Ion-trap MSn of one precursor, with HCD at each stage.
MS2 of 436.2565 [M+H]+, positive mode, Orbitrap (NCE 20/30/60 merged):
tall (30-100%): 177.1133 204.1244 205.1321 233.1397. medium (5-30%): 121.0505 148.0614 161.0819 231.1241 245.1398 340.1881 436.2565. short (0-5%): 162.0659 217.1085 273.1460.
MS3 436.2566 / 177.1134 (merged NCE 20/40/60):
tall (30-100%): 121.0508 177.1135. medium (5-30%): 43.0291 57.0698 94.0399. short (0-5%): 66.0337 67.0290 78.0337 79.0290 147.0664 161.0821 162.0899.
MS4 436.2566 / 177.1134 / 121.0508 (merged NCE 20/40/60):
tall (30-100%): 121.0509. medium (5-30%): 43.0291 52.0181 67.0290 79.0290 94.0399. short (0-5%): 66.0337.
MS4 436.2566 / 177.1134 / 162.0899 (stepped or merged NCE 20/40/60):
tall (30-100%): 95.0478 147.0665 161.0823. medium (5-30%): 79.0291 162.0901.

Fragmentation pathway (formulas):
C22H30N9O+, minus C13H17N5O gives C9H13N4+, minus C4H8 gives C5H5N4+
C22H30N9O+, minus C13H17N5O gives C9H13N4+, minus CH3 gives C8H10N4+
1. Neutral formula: C22H29N9O
2. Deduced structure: CN(C(=O)c1ccc(N2CCCC2)nn1)C1CN(c2ccc3nnc(C(C)(C)C)n3n2)C1
